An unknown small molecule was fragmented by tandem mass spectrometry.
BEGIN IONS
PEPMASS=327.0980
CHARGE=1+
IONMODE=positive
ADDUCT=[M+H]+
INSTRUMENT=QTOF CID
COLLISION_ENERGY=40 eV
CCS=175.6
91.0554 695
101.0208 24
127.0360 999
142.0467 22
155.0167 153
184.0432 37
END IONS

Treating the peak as [M+H]+ leaves a neutral of 327.0980 - 1.0073 = 326.0907 Da.
Within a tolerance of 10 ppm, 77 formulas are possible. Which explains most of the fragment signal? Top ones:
C8H16F2N8S2 -0.1 ppm, 100%
C10H14N8O3S -0.7 ppm, 100%
C13H10F4N6 +1.3 ppm, 100%
C15H16F2N2O2S +2.0 ppm, 100%
C10H11F5N6O -2.2 ppm, 100%
Equal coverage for C15H16F2N2O2S and C13H10F4N6 in the MS/MS; the formula we report is C15H16F2N2O2S (+2.0 ppm, RDBE 8).
Which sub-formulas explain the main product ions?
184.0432 C8H10NO2S+, loss of C7H7F2N
155.0167 C7H7O2S+, loss of C8H10F2N2
127.0360 C7H5F2+, loss of C8H12N2O2S
Fragment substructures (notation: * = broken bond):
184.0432 *Cc1cccc(S(=O)(=O)NC)c1
155.0167 *Cc1cccc(S(*)(=O)=O)c1
127.0360 *Cc1c(F)cccc1F
The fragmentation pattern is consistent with CNS(=O)(=O)c1cccc(CNCc2c(F)cccc2F)c1, formula C15H16F2N2O2S.
